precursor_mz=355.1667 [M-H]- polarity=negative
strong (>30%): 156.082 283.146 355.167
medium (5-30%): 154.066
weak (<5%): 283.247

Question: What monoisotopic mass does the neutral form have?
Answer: 356.1736
Question: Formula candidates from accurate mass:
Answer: C20H24N2O4 (+1.0 ppm), C15H27F3N2O2S (-1.6 ppm), C10H22F2N8O4 (+2.2 ppm); 60 CHNOPSFCl formulas within 10 ppm
Question: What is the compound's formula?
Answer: C20H24N2O4
Question: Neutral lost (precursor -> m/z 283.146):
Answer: C3H4O2
Question: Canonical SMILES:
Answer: N(CCC(=O)O)(C(=O)c1ccc(-c2ccccc2)n1C)C1CCOCC1
Question: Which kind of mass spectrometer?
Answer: Bruker timsTOF Pro 2
Question: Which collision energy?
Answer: stepped 20/40/60 eV
Question: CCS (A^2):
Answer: 190.4
